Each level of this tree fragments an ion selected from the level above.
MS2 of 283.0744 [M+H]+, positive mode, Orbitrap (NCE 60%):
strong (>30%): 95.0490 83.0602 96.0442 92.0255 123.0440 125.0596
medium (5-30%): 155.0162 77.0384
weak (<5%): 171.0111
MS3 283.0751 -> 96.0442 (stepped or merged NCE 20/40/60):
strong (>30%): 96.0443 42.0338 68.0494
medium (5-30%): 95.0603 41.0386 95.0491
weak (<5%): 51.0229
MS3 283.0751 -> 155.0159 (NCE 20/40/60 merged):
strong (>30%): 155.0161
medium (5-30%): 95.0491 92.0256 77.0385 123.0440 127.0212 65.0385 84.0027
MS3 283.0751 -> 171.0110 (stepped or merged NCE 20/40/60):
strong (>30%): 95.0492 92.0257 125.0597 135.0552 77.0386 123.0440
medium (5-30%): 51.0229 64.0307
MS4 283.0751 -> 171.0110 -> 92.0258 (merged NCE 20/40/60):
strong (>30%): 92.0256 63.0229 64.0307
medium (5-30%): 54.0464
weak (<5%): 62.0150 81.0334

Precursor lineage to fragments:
C12H15N2O4S+ -(C7H9NO3S)-> C5H6NO+
C12H15N2O4S+ -(C5H8N2O2)-> C7H7O2S+
C12H15N2O4S+ -(C5H8N2O)-> C7H7O3S+ -(CH3O2S)-> C6H4O+
1. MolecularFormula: C12H14N2O4S
2. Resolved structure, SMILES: COc1ccc(S(=O)(=O)NCc2ocnc2C)cc1
